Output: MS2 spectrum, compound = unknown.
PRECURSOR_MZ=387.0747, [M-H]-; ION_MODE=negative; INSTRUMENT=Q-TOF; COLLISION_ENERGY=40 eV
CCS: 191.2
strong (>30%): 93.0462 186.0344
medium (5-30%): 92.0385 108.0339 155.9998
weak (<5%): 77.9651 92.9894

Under [M-H]-, neutral M equals 387.0747 + 1.0073 = 388.0820 Da.
195 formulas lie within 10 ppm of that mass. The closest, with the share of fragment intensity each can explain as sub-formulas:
C11H21ClN4O7S +0.1 ppm, 100%
C10H21N4O8PS +0.5 ppm, 100%
C15H15F3N4O3S +0.7 ppm, 100%
C18H17N2O6P -1.2 ppm, 99%
C13H12N10O3S +1.3 ppm, 100%
Fragment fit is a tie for C15H15F3N4O3S and C13H12N10O3S. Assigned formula C15H15F3N4O3S (+0.7 ppm, RDBE 9).
So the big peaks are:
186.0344 C6H8N3O2S-, loss of C9H6F3NO
93.0462 C5H5N2-, loss of C10H9F3N2O3S
92.0385 C5H4N2-, loss of C10H10F3N2O3S
77.9651 NO2S-, loss of C15H14F3N3O
Annotated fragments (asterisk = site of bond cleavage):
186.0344 *Nc1ccc(S(=O)(=O)NC)cn1
93.0462 *Nc1ccc(*)cn1
92.0385 *Nc1ccc(*)cn1
77.9651 *NS(*)(=O)=O
Identified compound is 3-[5-(methylsulfamoyl)pyridin-2-yl]-1-{[3-(trifluoromethyl)phenyl]methyl}urea; C15H15F3N4O3S; CNS(=O)(=O)c1ccc(NC(=O)NCc2cccc(C(F)(F)F)c2)nc1
